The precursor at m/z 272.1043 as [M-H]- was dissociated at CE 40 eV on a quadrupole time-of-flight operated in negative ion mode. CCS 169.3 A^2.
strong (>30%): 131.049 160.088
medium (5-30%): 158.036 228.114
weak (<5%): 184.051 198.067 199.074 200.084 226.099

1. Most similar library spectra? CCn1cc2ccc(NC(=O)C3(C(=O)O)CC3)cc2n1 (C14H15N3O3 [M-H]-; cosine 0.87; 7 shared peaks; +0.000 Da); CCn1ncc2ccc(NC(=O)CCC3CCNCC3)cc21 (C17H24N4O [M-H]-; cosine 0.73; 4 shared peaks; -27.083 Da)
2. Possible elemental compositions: C14H15N3O3 (+0.9 ppm), C12H17F2N3S (+1.7 ppm), C12H12FN7 (-8.2 ppm), C14H15F4N (-9.1 ppm); 25 CHNOPSFCl formulas within 10 ppm
3. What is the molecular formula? C14H15N3O3
4. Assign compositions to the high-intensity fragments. 228.114 C13H14N3O-, 160.088 C9H10N3-, 158.036 C8H4N3O-
5. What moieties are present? carboxylic acid; amide; benzene ring; pyrazole
6. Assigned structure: CCn1ncc2ccc(NC(=O)C3(C(=O)O)CC3)cc21
